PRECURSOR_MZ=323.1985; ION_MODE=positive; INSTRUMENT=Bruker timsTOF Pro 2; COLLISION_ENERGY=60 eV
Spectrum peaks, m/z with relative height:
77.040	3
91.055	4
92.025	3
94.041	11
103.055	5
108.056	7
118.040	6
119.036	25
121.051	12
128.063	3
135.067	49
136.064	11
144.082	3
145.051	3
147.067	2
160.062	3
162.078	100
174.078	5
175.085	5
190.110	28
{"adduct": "[M+H]+", "formula": "C18H22N6", "smiles": "CCn1cnc2c(N3CCN(C)CC3c3ccccc3)ncnc21"}
